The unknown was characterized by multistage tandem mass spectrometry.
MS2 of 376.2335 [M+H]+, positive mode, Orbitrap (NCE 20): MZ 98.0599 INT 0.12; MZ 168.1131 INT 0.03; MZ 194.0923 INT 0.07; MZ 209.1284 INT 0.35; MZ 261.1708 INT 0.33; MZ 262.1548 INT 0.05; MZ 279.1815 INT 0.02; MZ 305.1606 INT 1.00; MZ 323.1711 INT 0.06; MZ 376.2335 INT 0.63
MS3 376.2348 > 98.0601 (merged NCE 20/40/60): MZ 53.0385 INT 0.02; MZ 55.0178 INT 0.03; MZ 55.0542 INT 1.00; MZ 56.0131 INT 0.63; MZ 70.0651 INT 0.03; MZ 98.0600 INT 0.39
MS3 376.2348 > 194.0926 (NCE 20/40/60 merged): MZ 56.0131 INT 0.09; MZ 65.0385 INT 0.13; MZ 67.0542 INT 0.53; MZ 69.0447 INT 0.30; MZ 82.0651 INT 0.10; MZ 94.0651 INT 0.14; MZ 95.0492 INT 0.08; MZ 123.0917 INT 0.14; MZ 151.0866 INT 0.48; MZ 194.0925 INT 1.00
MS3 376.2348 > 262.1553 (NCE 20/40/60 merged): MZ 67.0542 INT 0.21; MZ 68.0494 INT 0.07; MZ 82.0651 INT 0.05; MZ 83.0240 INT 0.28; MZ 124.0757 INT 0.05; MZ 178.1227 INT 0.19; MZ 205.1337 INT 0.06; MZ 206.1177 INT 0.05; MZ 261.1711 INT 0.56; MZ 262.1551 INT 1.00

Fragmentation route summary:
C19H30N5O3+ -(C14H22N4O2)-> C5H8NO+
C19H30N5O3+ -(C10H18N2O)-> C9H12N3O2+
C19H30N5O3+ -(C5H10N2O)-> C14H20N3O2+
Question: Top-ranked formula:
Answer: C19H29N5O3
Question: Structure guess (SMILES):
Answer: C1CCN(C(=O)N2CCC(C(=O)N3CCC(c4nc(C)no4)CC3)CC2)C1
